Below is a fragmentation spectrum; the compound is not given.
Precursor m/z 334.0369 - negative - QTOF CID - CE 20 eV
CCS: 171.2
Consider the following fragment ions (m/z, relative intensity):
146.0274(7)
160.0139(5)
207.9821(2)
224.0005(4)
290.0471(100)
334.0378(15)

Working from [M-H]-: M = 334.0369 + 1.0073 = 335.0442 Da.
Accurate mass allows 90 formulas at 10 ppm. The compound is C13H12F3NO4S (+0.8 ppm, 7 rings plus double bonds).
Working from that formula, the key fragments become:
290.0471 C12H11F3NO2S-, loss of carbon dioxide (CO2)
224.0005 C7H5F3NO2S-, loss of C6H6O2
160.0139 C7H3F3O-, loss of C6H8NO3S
Formula C13H12F3NO4S - structure O=C(O)c1cc(C(F)(F)F)cc(S(=O)(=O)NC2C=CCC2)c1.
